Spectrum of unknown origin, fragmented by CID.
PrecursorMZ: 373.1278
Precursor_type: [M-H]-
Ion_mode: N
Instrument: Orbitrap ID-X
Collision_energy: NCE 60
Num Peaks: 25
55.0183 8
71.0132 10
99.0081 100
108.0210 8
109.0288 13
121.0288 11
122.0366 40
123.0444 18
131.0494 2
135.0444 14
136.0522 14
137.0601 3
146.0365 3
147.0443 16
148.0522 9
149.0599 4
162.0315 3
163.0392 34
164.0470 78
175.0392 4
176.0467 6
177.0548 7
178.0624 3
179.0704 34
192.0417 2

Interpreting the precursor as [M-H]- gives M = 373.1278 + 1.0073, i.e. 374.1351 Da.
How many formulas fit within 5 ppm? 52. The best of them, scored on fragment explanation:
C13H19FN6O6 +0.2 ppm, 100%
C18H21F3O5 +2.6 ppm, 100%
C16H18N6O5 +3.2 ppm, 100%
C20H22O7 -3.9 ppm, 100%
Fragment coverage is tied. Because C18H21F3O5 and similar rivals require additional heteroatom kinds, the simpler C20H22O7 is chosen (-3.9 ppm; RDBE 10).
Explaining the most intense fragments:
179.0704 C10H11O3-, loss of C10H10O4
164.0470 C9H8O3-, loss of C11H13O4
163.0392 C9H7O3-, loss of C11H14O4
122.0366 C7H6O2-, loss of C13H15O5
99.0081 C4H3O3-, loss of C16H18O4
These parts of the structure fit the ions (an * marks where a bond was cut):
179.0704 *OCC(*)Cc1ccc(O)c(OC)c1
164.0470 *C(*)(O)Cc1ccc(O)c(OC)c1
99.0081 *C1COC(=O)C1(*)O
Compound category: Furanoid lignans / Tetrahydrofuran lignans
Reported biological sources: Wikstroemia indica, Trachelospermum axillare, Bupleurum salicifolium, among others
Assigned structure COc1cc(CC2COC(=O)C2(O)Cc2ccc(O)c(OC)c2)ccc1O; molecular formula C20H22O7.
